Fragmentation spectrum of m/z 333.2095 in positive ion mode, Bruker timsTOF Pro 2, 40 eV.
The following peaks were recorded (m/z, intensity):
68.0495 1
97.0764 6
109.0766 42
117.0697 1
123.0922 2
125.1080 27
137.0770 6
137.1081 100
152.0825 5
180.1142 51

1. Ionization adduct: [M+H]+
2. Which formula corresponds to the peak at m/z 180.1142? C9H14N3O+
3. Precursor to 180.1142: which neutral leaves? C9H12FN
4. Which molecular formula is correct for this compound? C18H25FN4O
5. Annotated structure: CCn1nc(C)c(CNC(=O)NC(C)c2ccc(F)c(C)c2)c1C
6. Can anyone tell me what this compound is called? 3-[(1-ethyl-3,5-dimethyl-1H-pyrazol-4-yl)methyl]-1-[(1R)-1-(4-fluoro-3-methylphenyl)ethyl]urea
